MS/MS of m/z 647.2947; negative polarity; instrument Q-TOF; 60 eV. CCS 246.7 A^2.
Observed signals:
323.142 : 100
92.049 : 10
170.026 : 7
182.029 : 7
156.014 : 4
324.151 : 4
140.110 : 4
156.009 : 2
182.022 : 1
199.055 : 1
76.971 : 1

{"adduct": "[2M-H]-", "formula": "C16H24N2O3S", "groups": "amide, aniline nitrogen, sulfonamide, benzene ring", "smiles": "CC1CCCC(C(=O)NCCS(=O)(=O)Nc2ccccc2)C1", "name": "3-methyl-N-[2-(phenylsulfamoyl)ethyl]cyclohexane-1-carboxamide"}
